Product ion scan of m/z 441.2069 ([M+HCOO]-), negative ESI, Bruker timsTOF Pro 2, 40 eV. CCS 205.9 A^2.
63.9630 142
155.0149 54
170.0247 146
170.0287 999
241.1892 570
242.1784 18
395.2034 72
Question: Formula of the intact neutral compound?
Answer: C20H32N2O4S
Question: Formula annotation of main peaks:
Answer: 395.2034 C20H31N2O4S-; 170.0287 C7H8NO2S-; 63.9630 O2S-
Question: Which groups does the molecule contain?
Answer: amide, sulfonamide, benzene ring, piperidine
Question: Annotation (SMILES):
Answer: CCOCC(NC(=O)C1CCN(S(=O)(=O)Cc2ccccc2)CC1)C(C)C
Question: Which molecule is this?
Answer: N-(1-ethoxy-3-methylbutan-2-yl)-1-phenylmethanesulfonylpiperidine-4-carboxamide
